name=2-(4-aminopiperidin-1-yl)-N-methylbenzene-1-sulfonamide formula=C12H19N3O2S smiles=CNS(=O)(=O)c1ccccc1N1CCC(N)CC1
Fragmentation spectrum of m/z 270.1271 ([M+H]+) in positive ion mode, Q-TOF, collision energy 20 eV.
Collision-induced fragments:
strong (>30%): 270.128; 253.101; 239.085; 222.059; 199.054; 166.033 | medium (5-30%): 152.017; 184.043; 140.017; 158.097; 196.043; 204.048
